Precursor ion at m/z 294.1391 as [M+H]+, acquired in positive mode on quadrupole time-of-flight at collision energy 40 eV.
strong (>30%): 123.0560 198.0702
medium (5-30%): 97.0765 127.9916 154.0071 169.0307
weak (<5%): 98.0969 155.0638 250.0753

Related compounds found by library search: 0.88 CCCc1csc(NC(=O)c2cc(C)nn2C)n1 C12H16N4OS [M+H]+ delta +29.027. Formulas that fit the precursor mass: C7H18F3N5O4 (+2.5 ppm), C13H19N5OS (+2.7 ppm), C10H17F6N3 (-2.9 ppm), C12H23NO5S (+7.3 ppm), C10H23N5OS2 (-8.8 ppm); 22 CHNOPSFCl formulas within 10 ppm. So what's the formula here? C13H19N5OS. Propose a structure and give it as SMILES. CCC(CC)c1nnc(NC(=O)c2cc(C)nn2C)s1.
